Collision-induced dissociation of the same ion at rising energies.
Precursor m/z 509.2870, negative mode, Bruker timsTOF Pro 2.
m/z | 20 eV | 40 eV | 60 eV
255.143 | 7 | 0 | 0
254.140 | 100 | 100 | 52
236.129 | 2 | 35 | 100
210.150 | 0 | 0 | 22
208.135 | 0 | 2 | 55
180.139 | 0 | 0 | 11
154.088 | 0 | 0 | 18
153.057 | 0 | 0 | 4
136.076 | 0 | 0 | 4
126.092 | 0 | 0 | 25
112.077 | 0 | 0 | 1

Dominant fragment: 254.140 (C13H20NO4-) at low energy, 236.129 (C13H18NO3-) at high energy.
Question: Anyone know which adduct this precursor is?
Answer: [2M-H]-
Question: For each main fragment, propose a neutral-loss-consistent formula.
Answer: 254.140 C13H20NO4-, 236.129 C13H18NO3-, 210.150 C12H20NO2-, 208.135 C12H18NO2-, 180.139 C11H18NO-, 154.088 C8H12NO2-, 126.092 C7H12NO-
Question: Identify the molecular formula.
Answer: C13H21NO4
Question: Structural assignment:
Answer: O=C(O)C1CCCC(C(=O)NCC2(CO)CC2)C1
